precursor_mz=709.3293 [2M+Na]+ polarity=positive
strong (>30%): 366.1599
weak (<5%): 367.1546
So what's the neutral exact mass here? 343.1696. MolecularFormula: C19H22FN3O2. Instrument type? Bruker timsTOF Pro 2. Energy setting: 40 eV. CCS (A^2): 265.8.
